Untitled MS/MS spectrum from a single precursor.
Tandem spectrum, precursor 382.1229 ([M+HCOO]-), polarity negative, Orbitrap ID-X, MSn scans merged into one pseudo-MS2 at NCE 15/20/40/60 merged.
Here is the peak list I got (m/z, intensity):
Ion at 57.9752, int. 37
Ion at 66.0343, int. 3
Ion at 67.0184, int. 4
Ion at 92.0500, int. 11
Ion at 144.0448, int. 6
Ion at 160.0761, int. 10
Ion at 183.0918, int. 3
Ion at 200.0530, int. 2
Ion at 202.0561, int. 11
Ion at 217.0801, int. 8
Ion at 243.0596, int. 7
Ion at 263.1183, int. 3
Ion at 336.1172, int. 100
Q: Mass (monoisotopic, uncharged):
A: 337.1249
Q: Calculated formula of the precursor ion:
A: C20H20N3O3S-
Q: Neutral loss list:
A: CH2O2 (formic acid from the adduct) to 336.1172
Q: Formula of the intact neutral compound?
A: C19H19N3OS
Q: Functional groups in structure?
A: amide, benzene ring
Q: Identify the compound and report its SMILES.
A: CC1=C(C(=O)Nc2ccccc2)C(c2ccccc2)NC(=S)N1C
Q: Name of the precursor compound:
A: 1,6-dimethyl-N,4-diphenyl-2-thioxo-1,2,3,4-tetrahydropyrimidine-5-carboxamide
